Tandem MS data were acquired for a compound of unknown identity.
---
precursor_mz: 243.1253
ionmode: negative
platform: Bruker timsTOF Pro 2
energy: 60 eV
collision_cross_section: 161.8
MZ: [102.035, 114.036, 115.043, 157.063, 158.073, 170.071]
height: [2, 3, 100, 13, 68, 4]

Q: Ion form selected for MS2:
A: [M-H]-
Q: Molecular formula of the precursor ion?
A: C13H15N4O-
Q: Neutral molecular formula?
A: C13H16N4O
Q: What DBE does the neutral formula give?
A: 8
Q: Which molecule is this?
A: N-[2-(3-phenyl-1H-1,2,4-triazol-5-yl)ethyl]propanamide
Q: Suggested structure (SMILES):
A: CCC(=O)NCCc1nc(-c2ccccc2)n[nH]1
